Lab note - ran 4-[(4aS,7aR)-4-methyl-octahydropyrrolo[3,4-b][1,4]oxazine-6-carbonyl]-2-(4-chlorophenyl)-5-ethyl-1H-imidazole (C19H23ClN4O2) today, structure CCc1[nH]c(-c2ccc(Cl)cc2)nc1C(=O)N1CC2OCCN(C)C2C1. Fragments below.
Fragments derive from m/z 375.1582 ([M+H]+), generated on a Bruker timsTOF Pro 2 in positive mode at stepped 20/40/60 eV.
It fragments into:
138.011, Intensität 10 | 143.118, Intensität 21 | 150.011, Intensität 5 | 178.006, Intensität 11 | 205.053, Intensität 7 | 233.048, Intensität 100 | 251.059, Intensität 5 | 375.159, Intensität 55
CCS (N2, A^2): 190.4
